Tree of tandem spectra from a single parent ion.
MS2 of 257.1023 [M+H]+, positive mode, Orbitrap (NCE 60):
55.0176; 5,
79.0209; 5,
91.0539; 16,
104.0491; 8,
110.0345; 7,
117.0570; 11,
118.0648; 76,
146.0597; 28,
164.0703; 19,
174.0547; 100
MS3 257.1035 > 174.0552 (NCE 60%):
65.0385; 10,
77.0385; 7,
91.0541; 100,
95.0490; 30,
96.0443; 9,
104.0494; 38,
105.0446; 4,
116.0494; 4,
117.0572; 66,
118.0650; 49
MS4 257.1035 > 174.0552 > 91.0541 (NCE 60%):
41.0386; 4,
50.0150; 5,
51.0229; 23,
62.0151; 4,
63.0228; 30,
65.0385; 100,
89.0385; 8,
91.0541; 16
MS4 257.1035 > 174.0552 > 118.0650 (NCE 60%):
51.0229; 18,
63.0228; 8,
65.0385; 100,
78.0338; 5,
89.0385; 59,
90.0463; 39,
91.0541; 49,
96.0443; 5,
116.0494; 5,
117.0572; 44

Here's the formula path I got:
C13H13N4O2+ -(C3H5N3)-> C10H8NO2+ -(C3HNO2)-> C7H7+
C13H13N4O2+ -(C3H5N3)-> C10H8NO2+ -(C2O2)-> C8H8N+
Which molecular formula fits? C13H12N4O2. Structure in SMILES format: O=C1CCc2cc(C(=O)Nc3ccn[nH]3)ccc2N1.
